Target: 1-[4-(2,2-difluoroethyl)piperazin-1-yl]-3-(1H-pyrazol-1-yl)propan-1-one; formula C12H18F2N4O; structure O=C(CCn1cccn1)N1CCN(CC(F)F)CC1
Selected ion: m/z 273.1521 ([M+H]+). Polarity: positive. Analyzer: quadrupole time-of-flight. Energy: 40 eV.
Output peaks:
m/z	151.1045	162.0727	123.0556	177.0839	69.0452	108.0622	205.1148	149.0887	135.0735	120.0622	163.1038	124.0763
RelativeIntensity	100	41	30	24	22	22	19	14	13	8	8	8
ann	C6H13F2N2+	C7H10F2NO+	C6H7N2O+	C7H11F2N2O+	C3H5N2+	C4H8F2N+	C9H15F2N2O+	C6H11F2N2+	C5H9F2N2+	C5H8F2N+	C7H13F2N2+	C7H10NO+
Collision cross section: 161.3
